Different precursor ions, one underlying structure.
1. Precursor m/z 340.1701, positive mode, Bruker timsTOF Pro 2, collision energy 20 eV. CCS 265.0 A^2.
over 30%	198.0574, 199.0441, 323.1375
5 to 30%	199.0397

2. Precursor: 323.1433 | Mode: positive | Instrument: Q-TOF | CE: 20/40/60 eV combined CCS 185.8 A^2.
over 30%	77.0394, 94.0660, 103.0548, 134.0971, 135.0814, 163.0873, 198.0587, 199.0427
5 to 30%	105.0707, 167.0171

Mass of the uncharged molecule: 322.1363 from 340.1701 as [M+NH4]+, 322.1360 from 323.1433 as [M+H]+.
Formula	C16H22N2O3S
Fragments	from the [M+H]+ precursor, 199.0427 C9H11O3S+; 198.0587 C9H12NO2S+; 103.0548 C8H7+; 94.0660 C6H8N+; 77.0394 C6H5+
Smiles	COCCc1ccc(S(=O)(=O)N(C)C(C)(C#N)C2CC2)cc1
